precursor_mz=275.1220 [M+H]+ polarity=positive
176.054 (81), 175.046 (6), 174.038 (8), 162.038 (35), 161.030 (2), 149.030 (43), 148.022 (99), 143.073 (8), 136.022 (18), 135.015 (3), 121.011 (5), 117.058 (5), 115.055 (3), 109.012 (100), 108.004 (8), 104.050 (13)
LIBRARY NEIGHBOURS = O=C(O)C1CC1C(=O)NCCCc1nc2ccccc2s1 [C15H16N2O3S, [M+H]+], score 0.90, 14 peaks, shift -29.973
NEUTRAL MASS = 274.1140
CANDIDATE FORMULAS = C11H21ClF2O3 (0.0 ppm), C15H18N2OS (+2.7 ppm), C20H15F (-3.8 ppm); 27 CHNOPSFCl formulas within 10 ppm
FORMULA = C15H18N2OS
SMILES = O=C(CCCc1nc2ccccc2s1)NCC1CC1
INSTRUMENT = Bruker timsTOF Pro 2
COLLISION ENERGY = 60 eV
CCS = 164.7
